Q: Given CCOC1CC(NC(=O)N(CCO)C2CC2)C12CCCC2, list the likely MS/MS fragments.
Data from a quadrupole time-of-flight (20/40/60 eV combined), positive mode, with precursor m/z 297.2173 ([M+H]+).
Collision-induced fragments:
Big peaks (>30%): 102.0916 [C5H12NO+]. Mid-size peaks (5-30%): 84.0809 [C5H10N+]	79.0546 [C6H7+]	297.2180 [C16H29N2O3+]. Small peaks (<5%): 107.0858 [C8H11+]	124.1125 [C8H14N+]	77.0389 [C6H5+].
CCS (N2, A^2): 175.5
